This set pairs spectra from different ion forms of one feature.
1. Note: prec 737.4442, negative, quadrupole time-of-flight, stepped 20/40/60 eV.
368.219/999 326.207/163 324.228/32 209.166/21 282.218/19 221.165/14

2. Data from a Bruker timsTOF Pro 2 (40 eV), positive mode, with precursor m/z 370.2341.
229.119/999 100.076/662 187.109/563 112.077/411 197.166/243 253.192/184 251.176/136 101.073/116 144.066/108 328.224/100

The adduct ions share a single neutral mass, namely 369.2257 from 737.4442 as [2M-H]-, 369.2268 from 370.2341 as [M+H]+.
Question: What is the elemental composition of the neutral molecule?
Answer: C18H31N3O5
Question: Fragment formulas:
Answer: from the [2M-H]- precursor, 368.219 C18H30N3O5-, 326.207 C16H28N3O4-, 324.228 C17H30N3O3-
Question: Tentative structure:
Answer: CC(=O)N(CC(=O)O)CC1CN(CC(=O)NC2CCC(C)CC2)CCO1
